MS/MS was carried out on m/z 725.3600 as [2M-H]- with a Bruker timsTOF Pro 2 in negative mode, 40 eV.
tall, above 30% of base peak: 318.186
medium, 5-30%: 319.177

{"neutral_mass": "363.1834", "formula": "C23H25NO3", "fragments": "318.186 C22H24NO-", "name": "2-(4-{cyclopropyl[3-(2-methylphenyl)cyclobutyl]carbamoyl}phenyl)acetic acid", "smiles": "C(=O)(O)Cc1ccc(C(=O)N(C2CC2)C2CC(c3ccccc3C)C2)cc1"}
